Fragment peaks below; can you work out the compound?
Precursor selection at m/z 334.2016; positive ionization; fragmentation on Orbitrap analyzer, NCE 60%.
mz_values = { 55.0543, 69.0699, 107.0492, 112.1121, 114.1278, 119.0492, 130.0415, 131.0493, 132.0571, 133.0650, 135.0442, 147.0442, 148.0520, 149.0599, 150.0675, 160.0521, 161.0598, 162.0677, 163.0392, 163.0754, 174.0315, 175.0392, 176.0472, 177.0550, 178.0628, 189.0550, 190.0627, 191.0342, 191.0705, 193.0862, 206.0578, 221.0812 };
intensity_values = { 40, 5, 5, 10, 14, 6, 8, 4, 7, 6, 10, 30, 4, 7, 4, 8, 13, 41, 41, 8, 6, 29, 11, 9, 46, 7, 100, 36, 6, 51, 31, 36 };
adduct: [M+H]+
formula: C19H27NO4
name: Cinoctramide
smiles: c1(OC)c(OC)cc(C=CC(=O)N2CCCCCCC2)cc1OC
